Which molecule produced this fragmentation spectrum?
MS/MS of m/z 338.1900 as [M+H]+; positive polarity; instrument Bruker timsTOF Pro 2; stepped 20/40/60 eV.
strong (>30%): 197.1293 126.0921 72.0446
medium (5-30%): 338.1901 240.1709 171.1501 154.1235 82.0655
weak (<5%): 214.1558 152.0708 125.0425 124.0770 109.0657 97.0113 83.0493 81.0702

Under [M+H]+, neutral M equals 338.1900 - 1.0073 = 337.1827 Da.
Mass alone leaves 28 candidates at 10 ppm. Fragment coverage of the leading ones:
C17H27N3O2S +1.0 ppm, 99%
C14H28FN3O3S -2.4 ppm, 98%
C14H25F2N3O4 +4.2 ppm, 95%
C17H24FN3O3 +7.6 ppm, 96%
Coverage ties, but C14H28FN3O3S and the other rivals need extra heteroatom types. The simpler C17H27N3O2S is right (+1.0 ppm; RDBE 6).
Key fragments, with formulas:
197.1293 C10H17N2O2+, loss of C7H11NS
154.1235 C9H16NO+, loss of C8H12N2OS
126.0921 C7H12NO+, loss of C10H16N2OS
82.0655 C5H8N+, loss of C12H20N2O2S
72.0446 C3H6NO+, loss of C14H22N2OS
Candidate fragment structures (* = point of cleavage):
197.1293 *C(=O)N1CCC(CC(=O)N(C)C)CC1
154.1235 *CCC(CC*)CC(=O)N(C)C
82.0655 *C1CCN(*)CC1
72.0446 *C(=O)N(C)C
These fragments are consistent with 4-[(dimethylcarbamoyl)methyl]-N-[1-(thiophen-2-yl)propan-2-yl]piperidine-1-carboxamide, C17H27N3O2S (CC(Cc1cccs1)NC(=O)N1CCC(CC(=O)N(C)C)CC1).
